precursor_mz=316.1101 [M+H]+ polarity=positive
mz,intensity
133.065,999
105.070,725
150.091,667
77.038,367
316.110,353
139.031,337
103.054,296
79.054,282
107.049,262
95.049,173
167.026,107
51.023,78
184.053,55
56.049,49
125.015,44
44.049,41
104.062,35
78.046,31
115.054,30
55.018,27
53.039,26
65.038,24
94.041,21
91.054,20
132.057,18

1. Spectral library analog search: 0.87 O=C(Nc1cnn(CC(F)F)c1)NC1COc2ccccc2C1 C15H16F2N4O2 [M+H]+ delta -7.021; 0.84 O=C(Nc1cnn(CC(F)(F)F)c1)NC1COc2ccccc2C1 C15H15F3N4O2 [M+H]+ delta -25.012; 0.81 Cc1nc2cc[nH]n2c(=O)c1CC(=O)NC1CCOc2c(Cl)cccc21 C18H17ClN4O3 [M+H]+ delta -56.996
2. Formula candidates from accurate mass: C18H18ClNO2 (+0.7 ppm), C13H15F2N3O4 (-0.8 ppm), C9H22N3O5PS (+3.3 ppm), C12H13N9S (+4.3 ppm); 23 CHNOPSFCl formulas within 5 ppm
3. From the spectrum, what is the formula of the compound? C18H18ClNO2
4. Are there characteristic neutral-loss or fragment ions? 77.038 = phenyl
5. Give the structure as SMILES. O=C(CCc1cccc(Cl)c1)NCC1COc2ccccc21
6. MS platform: Orbitrap ID-X, MSn scans merged into one pseudo-MS2
7. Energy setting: NCE 20/30/40/60 merged
